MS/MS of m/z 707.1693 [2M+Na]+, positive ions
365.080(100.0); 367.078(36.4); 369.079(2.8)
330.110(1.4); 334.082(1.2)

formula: C16H20Cl2N2O2
rdbe: 7
instrument: Bruker timsTOF Pro 2
collision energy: stepped 20/40/60 eV
ccs: 240.7
